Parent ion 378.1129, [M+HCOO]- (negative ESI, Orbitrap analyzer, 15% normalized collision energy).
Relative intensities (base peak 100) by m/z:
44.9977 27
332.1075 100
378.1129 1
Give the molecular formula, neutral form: C16H19N3O3S. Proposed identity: 1-[3-(1,3-benzothiazol-2-yl)propanoyl]-4-hydroxypiperidine-4-carboxamide. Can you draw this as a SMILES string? NC(=O)C1(O)CCN(C(=O)CCc2nc3ccccc3s2)CC1.
